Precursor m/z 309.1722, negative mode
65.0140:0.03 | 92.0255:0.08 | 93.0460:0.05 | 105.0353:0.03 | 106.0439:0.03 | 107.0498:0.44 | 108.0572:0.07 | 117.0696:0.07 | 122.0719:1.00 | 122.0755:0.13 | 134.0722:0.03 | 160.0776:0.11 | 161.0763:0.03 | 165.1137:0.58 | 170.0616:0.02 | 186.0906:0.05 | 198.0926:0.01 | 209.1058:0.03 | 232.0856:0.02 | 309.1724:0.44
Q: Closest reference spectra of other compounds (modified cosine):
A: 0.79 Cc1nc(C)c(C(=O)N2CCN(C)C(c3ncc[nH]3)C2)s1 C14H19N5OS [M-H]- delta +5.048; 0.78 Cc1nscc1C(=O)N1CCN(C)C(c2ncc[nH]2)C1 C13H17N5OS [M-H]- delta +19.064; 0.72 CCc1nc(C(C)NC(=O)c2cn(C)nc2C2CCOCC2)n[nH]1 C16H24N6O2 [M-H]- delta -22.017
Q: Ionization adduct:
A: [M-H]-
Q: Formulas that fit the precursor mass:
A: C18H22N4O (+0.4 ppm), C15H31FOS2 (-1.8 ppm), C18H30S2 (+1.9 ppm), C16H27N2O2P (-5.0 ppm), C12H24F2N4O3 (-7.0 ppm); 23 CHNOPSFCl formulas within 10 ppm
Q: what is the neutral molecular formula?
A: C18H22N4O
Q: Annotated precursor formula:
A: C18H21N4O-
Q: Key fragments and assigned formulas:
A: 165.1137 C8H13N4-, 160.0776 C10H10NO-, 122.0719 C6H8N3-, 117.0696 C9H9-, 108.0572 C5H6N3-, 93.0460 C5H5N2-, 92.0255 C4H2N3-
Q: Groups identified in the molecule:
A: amide; tertiary amine; benzene ring; piperazine; imidazole
Q: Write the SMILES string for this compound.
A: CN1CCN(C(=O)c2cccc3c2CCC3)CC1c1ncc[nH]1
Q: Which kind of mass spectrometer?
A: Bruker timsTOF Pro 2
Q: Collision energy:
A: 40 eV
Q: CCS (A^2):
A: 175.6
